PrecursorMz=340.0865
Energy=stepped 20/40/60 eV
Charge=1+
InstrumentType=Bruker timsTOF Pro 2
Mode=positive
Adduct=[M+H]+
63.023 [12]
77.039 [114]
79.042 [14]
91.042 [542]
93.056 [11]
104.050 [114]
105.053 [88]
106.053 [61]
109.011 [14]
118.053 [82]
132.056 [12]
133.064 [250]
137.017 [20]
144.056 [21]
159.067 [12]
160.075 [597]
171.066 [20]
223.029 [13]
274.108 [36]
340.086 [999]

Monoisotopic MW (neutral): 339.0790. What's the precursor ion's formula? C16H14N5O2S+. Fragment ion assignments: 104.050 C7H6N+; 77.039 C6H5+. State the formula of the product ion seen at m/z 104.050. C7H6N+. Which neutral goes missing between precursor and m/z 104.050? C9H8N4O2S. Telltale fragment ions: 77.039 = phenyl. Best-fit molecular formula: C16H13N5O2S. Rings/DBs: 13. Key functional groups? nitrile, sulfonamide, benzene ring. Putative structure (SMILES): Cc1ccc(C#N)cc1S(=O)(=O)Nc1ncn(-c2ccccc2)n1.
